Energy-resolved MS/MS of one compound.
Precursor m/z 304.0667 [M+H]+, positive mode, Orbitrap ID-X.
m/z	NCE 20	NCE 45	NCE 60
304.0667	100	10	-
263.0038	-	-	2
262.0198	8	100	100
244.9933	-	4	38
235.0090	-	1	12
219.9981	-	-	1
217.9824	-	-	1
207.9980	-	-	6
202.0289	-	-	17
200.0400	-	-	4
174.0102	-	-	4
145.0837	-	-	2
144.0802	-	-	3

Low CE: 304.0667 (C15H15ClN3S+) most intense. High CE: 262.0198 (C12H9ClN3S+) most intense.
FORMULA: C15H14ClN3S
SMILES: CC(C)Nc1ncnc2cc(-c3ccc(Cl)cc3)sc12
